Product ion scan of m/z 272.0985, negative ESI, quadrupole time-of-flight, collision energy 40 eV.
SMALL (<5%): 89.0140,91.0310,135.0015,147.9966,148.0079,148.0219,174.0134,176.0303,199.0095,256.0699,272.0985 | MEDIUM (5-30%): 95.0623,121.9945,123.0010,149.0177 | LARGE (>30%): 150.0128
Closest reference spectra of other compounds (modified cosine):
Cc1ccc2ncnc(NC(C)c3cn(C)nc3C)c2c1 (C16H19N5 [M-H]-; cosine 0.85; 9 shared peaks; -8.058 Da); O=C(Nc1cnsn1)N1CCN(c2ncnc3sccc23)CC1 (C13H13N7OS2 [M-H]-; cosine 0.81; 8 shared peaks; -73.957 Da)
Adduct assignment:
[M-H]-
Formulas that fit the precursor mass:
C8H18F2N3O3P (+1.4 ppm), C13H15N5S (+3.5 ppm), C9H20FNO5S (+4.2 ppm), C8H21FN3O2PS (-6.7 ppm), C10H13F2N5O2 (+7.5 ppm); 23 CHNOPSFCl formulas within 10 ppm
Proposed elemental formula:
C13H15N5S
Annotate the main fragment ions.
150.0128 C6H4N3S-; 149.0177 C7H5N2S-; 95.0623 C5H7N2-
Annotated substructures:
thiophene, pyrazole, pyrimidine
Record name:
N-[1-(1,5-dimethyl-1H-pyrazol-4-yl)ethyl]thieno[2,3-d]pyrimidin-4-amine
Structural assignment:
Cc1c(C(C)Nc2ncnc3sccc23)cnn1C
